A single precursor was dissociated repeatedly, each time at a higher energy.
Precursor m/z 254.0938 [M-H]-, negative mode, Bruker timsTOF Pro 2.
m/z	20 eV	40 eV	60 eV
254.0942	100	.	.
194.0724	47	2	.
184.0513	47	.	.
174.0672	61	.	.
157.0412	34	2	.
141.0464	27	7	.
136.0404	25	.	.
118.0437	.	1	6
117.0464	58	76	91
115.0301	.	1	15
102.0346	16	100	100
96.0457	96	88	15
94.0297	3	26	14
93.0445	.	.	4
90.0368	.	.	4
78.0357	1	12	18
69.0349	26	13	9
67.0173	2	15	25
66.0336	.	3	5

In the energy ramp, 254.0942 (C14H12N3O2-) starts as the base peak and 102.0346 (C7H4N-) ends as it.
Q: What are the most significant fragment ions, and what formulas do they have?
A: 174.0672 C9H8N3O-; 157.0412 C9H5N2O-; 141.0464 C9H5N2-; 136.0404 C7H6NO2-; 117.0464 C7H5N2-; 115.0301 C7H3N2-; 102.0346 C7H4N-; 96.0457 C5H6NO-
Q: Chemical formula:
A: C14H13N3O2
Q: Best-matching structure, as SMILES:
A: N#Cc1cccc(NCC(=O)NCc2ccco2)c1
